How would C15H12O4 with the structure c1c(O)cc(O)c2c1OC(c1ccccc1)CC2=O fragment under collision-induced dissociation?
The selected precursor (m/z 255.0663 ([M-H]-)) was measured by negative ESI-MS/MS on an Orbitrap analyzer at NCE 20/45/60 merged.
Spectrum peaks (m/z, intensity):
mass,I(rel),label
63.0237,12,C5H3-
65.0030,16,
83.0136,8,
107.0135,11,C6H3O2-
151.0035,11,C7H3O4-
171.0449,9,
213.0548,10,C13H9O3-
255.0652,100,C15H11O4-
